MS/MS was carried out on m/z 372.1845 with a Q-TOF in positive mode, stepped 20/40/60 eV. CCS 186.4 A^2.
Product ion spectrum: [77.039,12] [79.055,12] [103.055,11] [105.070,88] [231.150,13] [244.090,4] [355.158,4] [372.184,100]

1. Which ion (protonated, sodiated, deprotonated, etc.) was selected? [M+H]+
2. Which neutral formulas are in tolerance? C21H26ClN3O (+2.1 ppm), C11H26FN7O4S (+5.7 ppm), C15H33NO5S2 (-7.5 ppm), C15H31Cl2N3O3 (+8.0 ppm), C21H23F2N3O (-10.0 ppm); 55 CHNOPSFCl formulas within 10 ppm
3. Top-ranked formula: C21H26ClN3O
4. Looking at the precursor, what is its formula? C21H27ClN3O+
5. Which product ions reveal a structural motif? 77.039 = phenyl
6. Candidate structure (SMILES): NC(=O)C1CCCN(Cc2cccc(CNCc3ccccc3Cl)c2)C1
